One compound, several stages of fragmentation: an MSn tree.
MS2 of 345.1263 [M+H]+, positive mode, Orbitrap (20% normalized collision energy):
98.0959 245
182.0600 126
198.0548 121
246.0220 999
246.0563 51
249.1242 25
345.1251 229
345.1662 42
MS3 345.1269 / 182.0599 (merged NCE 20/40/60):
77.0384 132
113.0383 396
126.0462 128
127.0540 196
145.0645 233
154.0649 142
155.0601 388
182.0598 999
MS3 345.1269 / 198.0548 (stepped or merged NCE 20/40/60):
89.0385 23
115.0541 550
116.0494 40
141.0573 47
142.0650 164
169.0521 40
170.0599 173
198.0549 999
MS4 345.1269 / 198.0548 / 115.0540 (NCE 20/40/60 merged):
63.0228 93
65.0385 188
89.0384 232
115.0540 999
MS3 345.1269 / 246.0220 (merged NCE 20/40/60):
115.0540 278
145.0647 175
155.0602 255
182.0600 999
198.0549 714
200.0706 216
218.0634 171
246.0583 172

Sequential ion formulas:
C18H21N2O3S+, minus C6H13NO2S gives C12H8NO+
C18H21N2O3S+, minus C6H13N gives C12H8NO3S+
Q: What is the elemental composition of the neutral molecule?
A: C18H20N2O3S
Q: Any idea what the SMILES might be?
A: c1cc2c3c(ccc(S(=O)(=O)N4CCCCCC4)c3c1)N(C)C2=O
Q: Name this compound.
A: 6-(1-azepanylsulfonyl)-1-methylbenzo[cd]indol-2(1H)-one
